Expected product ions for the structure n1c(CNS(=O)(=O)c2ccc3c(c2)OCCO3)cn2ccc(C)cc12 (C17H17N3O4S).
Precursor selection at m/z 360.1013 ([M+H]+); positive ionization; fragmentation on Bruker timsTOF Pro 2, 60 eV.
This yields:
- over 30%: 145.077 [C9H9N2+]	119.061 [C7H7N2+]
- 5 to 30%: 92.050
- up to 5%: 107.013 [C6H3O2+]	160.087 [C9H10N3+]	133.077 [C8H9N2+]	135.045 [C8H7O2+]
CCS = 185.4
